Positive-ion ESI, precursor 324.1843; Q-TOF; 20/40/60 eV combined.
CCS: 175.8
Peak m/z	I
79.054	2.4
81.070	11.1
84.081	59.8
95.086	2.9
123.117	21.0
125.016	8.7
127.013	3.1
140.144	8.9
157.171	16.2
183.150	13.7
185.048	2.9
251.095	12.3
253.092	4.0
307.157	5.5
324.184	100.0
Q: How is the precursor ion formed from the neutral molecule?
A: [M+H]+
Q: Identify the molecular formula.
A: C17H26ClN3O
Q: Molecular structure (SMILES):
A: CC1(C)CC(NC(=O)NCc2ccccc2Cl)CC(C)(C)N1
